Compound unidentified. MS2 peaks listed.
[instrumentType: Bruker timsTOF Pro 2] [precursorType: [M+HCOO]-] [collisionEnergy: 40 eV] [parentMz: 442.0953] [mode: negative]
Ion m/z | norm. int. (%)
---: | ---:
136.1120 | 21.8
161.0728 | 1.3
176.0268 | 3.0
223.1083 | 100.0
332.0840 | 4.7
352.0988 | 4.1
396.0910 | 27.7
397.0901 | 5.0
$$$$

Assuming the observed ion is [M+HCOO]-, M is 442.0953 - 44.9982 = 397.0971 Da.
Elemental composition C18H21Cl2N3O3 (+2.8 ppm, RDBE 9), picked from 173 formulas within 10 ppm.
Can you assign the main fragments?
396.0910 C18H20Cl2N3O3-, loss of formic acid from the adduct (CH2O2)
352.0988 C17H20Cl2N3O-, loss of C2H2O4
223.1083 C11H15N2O3-, loss of C8H7Cl2NO2
176.0268 C10H7ClN-, loss of C9H15ClN2O5
136.1120 C9H14N-, loss of C10H8Cl2N2O5
Cleavage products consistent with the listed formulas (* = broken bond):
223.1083 *CCC(NC(=O)C1CCCCC(=O)N1)C(*)=O
ID: O=C1CCCCC(C(=O)NC2CCCN(c3ccc(Cl)cc3Cl)C2=O)N1  FORMULA: C18H21Cl2N3O3
